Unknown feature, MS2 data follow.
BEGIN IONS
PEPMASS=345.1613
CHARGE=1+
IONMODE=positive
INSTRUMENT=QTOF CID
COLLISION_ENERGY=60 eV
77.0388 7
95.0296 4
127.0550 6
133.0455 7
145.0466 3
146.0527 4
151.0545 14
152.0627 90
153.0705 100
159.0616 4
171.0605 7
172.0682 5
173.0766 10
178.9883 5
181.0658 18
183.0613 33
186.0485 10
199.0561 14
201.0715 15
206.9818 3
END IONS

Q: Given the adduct [M+H]+, what is the neutral mass? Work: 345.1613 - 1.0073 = 344.1540 Da.
Mass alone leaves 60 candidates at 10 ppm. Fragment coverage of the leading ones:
C19H21FN2O3 +1.2 ppm, 98%
C11H28N4O4S2 -3.4 ppm, 79%
C19H24N2O2S -5.3 ppm, 82%
C17H18F2N6 -6.0 ppm, 89%
The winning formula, C19H21FN2O3, shows a +1.2 ppm deviation and RDBE 10.
Breaking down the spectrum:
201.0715 C13H10FO+, loss of C6H12N2O2
199.0561 C13H8FO+, loss of C6H14N2O2
183.0613 C13H8F+, loss of C6H14N2O3
173.0766 C12H10F+, loss of C7H12N2O3
151.0545 C12H7+, loss of C7H15FN2O3
Answer: 2-acetamido-N-{[2-(2-fluorophenoxy)phenyl]methyl}-2-methylpropanamide; C19H21FN2O3; CC(=O)NC(C)(C)C(=O)NCc1ccccc1Oc1ccccc1F
